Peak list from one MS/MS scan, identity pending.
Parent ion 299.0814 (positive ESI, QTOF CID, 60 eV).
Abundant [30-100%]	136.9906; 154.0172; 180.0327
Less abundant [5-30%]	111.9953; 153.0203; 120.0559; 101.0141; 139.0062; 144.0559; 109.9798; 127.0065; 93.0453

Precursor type [M+H]+; M(neutral) = 299.0814 - 1.0073 = 298.0741 Da.
At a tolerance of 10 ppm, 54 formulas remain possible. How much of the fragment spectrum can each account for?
C10H12FN6O2P -0.7 ppm, 93%
C11H12ClFN6O -1.3 ppm, 93%
C11H14N4O4S +1.8 ppm, 81%
C14H11ClN6 +2.5 ppm, 100%
C13H16Cl2N4 -3.6 ppm, 93%
Selected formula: C14H11ClN6 (error +2.5 ppm, RDBE 12).
Interpretation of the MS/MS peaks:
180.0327 C8H7ClN3+, loss of C6H5N3
154.0172 C6H5ClN3+, loss of C8H7N3
136.9906 C6H2ClN2+, loss of C8H10N4
120.0559 C6H6N3+, loss of C8H6ClN3
111.9953 C5H3ClN+, loss of C9H9N5
Pretty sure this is CN(Cc1nnc2ccccn12)c1ccc(Cl)c(C#N)n1 - formula checks out as C14H11ClN6.
